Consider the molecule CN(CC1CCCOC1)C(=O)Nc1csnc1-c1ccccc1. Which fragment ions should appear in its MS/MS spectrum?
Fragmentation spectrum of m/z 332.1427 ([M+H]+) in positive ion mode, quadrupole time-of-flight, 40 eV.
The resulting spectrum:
ProductMz rel_int
81.070    0.03
97.065    0.11
130.123   0.07
185.018   0.60
187.014   0.04
203.028   1.00
205.025   0.06
